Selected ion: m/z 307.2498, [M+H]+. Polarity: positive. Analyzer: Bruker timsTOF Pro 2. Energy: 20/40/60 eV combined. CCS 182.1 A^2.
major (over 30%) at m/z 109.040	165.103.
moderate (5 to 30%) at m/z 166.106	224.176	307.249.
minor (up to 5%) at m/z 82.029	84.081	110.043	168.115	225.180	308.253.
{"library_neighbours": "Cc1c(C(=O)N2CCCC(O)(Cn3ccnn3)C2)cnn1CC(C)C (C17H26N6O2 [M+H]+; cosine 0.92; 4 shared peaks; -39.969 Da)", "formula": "C17H30N4O", "smiles": "CCCN(C(=O)c1cnn(CC(C)C)c1C)C1CCNCC1"}
